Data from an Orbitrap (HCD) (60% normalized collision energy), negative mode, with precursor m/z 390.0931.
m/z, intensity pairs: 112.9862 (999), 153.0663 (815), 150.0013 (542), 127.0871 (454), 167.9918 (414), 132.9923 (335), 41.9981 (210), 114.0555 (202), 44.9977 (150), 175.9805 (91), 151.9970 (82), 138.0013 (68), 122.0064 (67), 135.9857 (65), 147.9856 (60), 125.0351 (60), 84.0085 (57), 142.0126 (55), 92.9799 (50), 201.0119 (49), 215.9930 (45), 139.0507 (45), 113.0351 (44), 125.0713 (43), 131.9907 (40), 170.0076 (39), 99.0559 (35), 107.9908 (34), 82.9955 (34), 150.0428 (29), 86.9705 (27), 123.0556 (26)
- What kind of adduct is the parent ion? [M+HCOO]-
- Calc. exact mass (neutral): 345.0959
- Composition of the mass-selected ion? C15H18F2N3O5S-
- Annotate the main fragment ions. 153.0663 C7H9N2O2-, 127.0871 C6H11N2O-, 112.9862 C5H2FS-
- Fragment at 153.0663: C7H9N2O2-
- Precursor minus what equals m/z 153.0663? C8H9F2NO3S
- What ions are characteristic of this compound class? 41.9981 = cyanate
- Formula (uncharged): C14H17F2N3O3S
- Total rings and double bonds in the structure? 7
- Which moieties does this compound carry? amide, pyrrolidine, thiophene
- Molecular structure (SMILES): N(C)C(=O)C1CCCN1C(=O)CNC(=O)c1ccsc1C(F)F
